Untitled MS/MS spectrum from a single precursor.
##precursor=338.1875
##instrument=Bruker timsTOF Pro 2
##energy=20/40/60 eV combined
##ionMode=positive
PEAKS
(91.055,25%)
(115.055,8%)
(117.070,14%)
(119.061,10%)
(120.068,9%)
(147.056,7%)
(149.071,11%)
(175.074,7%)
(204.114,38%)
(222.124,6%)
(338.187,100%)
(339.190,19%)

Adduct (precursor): [M+H]+
Formula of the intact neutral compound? C20H23N3O2
Which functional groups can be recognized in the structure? amide, aniline nitrogen, benzene ring, pyridine, morpholine
Best-matching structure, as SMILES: C=CCNC(=O)c1ccc(N2CCOC(Cc3ccccc3)C2)nc1
